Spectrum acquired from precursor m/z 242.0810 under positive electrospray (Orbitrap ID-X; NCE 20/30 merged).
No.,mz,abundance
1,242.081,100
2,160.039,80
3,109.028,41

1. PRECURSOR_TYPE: [M+H-H2O]+
2. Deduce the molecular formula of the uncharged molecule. C14H13NO4
3. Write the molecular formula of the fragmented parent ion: C14H12NO3+
4. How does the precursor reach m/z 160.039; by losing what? C5H6O
5. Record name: 3-methyl-2-(2-methylfuran-3-amido)benzoic acid
6. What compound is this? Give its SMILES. c1(C(=O)Nc2c(C)cccc2C(=O)O)ccoc1C
